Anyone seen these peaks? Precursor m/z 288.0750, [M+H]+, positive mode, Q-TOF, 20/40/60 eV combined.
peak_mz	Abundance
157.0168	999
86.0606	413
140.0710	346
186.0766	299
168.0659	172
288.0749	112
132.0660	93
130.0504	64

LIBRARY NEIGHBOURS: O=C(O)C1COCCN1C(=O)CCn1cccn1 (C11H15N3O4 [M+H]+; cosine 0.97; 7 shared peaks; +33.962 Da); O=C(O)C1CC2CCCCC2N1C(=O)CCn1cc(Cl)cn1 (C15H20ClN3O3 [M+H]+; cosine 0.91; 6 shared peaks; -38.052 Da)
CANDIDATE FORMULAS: C11H14ClN3O4 (+1.5 ppm), C9H13N5O4S (-3.8 ppm), C9H10FN5O5 (+3.9 ppm), C12H17NO3S2 (+9.5 ppm); 41 CHNOPSFCl formulas within 10 ppm
FORMULA: C11H14ClN3O4
SMILES: O=C(O)C1COCCN1C(=O)CCn1cc(Cl)cn1
